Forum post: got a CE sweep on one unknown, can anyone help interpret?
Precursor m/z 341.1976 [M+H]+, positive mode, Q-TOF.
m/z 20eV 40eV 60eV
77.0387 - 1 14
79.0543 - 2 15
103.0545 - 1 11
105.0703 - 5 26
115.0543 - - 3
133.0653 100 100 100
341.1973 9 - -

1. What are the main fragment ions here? 133.0653 C9H9O+, 105.0703 C8H9+, 103.0545 C8H7+, 79.0543 C6H7+, 77.0387 C6H5+
2. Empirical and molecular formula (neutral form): C19H24N4O2
3. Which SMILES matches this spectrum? CNC(=O)C1CN(Cc2ccc3c(c2)CCO3)CC1c1cnn(C)c1
